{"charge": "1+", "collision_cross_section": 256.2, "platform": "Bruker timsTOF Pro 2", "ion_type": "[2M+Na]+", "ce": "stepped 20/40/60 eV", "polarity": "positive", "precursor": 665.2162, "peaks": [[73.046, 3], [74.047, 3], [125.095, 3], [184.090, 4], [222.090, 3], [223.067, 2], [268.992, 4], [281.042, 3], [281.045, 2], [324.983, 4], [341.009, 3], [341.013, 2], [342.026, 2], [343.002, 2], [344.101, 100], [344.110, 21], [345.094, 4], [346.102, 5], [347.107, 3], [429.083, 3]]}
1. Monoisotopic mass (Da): 321.1147
2. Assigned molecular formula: C15H19N3O3S
3. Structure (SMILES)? Cc1ccc(S(=O)(=O)CC(C)NC(=O)c2ccnn2C)cc1
